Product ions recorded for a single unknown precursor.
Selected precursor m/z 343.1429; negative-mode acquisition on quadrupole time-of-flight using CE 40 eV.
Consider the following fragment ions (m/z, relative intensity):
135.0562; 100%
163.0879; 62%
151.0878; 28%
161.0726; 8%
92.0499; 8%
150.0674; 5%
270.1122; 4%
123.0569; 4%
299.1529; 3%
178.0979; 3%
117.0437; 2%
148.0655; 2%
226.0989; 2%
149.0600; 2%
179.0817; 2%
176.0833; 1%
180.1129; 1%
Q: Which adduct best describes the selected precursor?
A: [M-H]-
Q: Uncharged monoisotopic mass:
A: 344.1485
Q: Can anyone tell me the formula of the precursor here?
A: C17H19N4O4-
Q: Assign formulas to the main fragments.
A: 163.0879 C9H11N2O-; 161.0726 C9H9N2O-; 151.0878 C8H11N2O-; 135.0562 C7H7N2O-; 92.0499 C6H6N-
Q: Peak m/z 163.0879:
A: C9H11N2O-
Q: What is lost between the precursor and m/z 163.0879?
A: C8H8N2O3
Q: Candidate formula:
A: C17H20N4O4
Q: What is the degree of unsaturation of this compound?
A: 10
Q: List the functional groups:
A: carboxylic acid, amide, pyridine
Q: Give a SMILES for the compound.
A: c1(CNC(=O)c2ccc(C(=O)O)c(C)n2)c(CC)c(CC)n[nH]c1=O
